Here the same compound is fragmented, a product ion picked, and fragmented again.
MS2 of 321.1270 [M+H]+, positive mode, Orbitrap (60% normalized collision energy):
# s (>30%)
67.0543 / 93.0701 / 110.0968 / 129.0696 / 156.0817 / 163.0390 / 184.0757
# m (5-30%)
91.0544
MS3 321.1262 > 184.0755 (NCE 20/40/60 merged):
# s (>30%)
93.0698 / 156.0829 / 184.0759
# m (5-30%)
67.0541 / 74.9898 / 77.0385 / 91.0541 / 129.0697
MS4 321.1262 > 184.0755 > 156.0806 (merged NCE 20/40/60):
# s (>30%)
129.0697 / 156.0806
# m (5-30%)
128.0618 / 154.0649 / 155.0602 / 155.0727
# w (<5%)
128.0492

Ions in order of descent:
C16H21N2O3S+ -(C4H11NO2S)-> C12H10NO+ -(CO)-> C11H10N+
1. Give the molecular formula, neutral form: C16H20N2O3S
2. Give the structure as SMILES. CSC1CC2CCC(C1)N2C(=O)Nc1ccc2c(c1)OCO2
